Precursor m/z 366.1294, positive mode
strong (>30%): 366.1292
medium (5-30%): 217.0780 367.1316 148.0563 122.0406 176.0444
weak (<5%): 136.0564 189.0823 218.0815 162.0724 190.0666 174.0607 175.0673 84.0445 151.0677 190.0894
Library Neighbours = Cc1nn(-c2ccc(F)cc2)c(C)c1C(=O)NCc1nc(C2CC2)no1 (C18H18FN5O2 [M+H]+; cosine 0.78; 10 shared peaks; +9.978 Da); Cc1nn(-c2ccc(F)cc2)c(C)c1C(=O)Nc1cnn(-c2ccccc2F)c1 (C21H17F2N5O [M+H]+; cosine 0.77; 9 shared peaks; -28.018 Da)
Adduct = [M+H]+
Candidate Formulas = C14H21F2N3O4S (+0.1 ppm), C19H24ClNO2S (+1.4 ppm), C11H19F4N3O6 (+3.1 ppm), C10H25Cl2N5O5 (-3.2 ppm), C17H20FN3O3S (+3.2 ppm); 101 CHNOPSFCl formulas within 10 ppm
Formula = C17H20FN3O3S
Fragments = 217.0780 C12H10FN2O+, 189.0823 C11H10FN2+
Groups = amide; sulfone; benzene ring; pyrazole; aryl fluoride
Smiles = Cc1nn(-c2ccc(F)cc2)c(C)c1C(=O)N1CCS(=O)(=O)C(C)C1
Instrument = Bruker timsTOF Pro 2
Collision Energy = stepped 20/40/60 eV
Ccs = 187.0
